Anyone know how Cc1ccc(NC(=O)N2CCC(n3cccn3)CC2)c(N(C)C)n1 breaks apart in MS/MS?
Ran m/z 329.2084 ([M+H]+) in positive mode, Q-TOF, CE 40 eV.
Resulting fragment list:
{84.0812, 7}
{134.0718, 3}
{150.1032, 3}
{152.1186, 4}
{163.0743, 37}
{176.0823, 3}
{178.0979, 100}
